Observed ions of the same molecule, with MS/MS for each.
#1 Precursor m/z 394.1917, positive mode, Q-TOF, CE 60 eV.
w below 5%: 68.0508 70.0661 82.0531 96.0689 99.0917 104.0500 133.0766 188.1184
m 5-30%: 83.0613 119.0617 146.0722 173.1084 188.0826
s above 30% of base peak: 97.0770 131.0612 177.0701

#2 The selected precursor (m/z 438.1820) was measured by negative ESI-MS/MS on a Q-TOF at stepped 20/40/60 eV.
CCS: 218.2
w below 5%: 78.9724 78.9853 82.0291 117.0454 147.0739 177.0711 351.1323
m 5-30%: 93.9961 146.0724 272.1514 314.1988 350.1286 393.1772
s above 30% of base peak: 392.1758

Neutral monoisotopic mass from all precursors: 393.1844 from 394.1917 as [M+H]+; 393.1838 from 438.1820 as [M+HCOO]-.
What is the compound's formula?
C18H27N5O3S
Peak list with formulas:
from the [M+H]+ precursor, 146.0722 C8H8N3+; 131.0612 C8H7N2+; 119.0617 C7H7N2+; 97.0770 C5H9N2+; 83.0613 C4H7N2+
Enter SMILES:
CC(C)n1c(CNC(=O)CN2CCN(S(C)(=O)=O)CC2)nc2ccccc21
